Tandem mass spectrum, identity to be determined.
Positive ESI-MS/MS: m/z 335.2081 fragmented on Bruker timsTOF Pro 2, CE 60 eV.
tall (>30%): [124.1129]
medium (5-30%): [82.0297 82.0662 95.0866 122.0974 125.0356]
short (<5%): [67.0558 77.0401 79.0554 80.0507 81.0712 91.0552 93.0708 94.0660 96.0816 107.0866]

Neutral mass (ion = [M+H]+): 335.2081 - 1.0073 = 334.2008 Da.
formula_candidates=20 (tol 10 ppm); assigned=C17H26N4O3; error=+1.0 ppm; rdbe=7
What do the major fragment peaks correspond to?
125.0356 C5H5N2O2+, loss of C12H22N2O
124.1129 C8H14N+, loss of C9H13N3O3
122.0974 C8H12N+, loss of C9H15N3O3
96.0816 C6H10N+, loss of C11H17N3O3
95.0866 C7H11+, loss of C10H16N4O3
82.0662 C5H8N+, loss of C12H19N3O3
81.0712 C6H9+, loss of C11H18N4O3
79.0554 C6H7+, loss of C11H20N4O3
Record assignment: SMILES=CC(C)n1cc(CNC(=O)C23CCCCC2NCC3)c(=O)[nH]c1=O; formula=C17H26N4O3
